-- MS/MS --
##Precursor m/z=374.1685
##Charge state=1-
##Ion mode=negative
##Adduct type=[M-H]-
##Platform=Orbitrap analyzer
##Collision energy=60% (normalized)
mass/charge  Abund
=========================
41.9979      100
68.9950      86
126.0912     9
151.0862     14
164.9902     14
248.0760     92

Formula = C17H24F3N3O3
Class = Carboxylic acids and derivatives / Amino acids, peptides, and analogues
Smiles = O=C(NC1(C(F)(F)F)NC(=O)N(C2CCCCC2)C1=O)C1CCCCC1
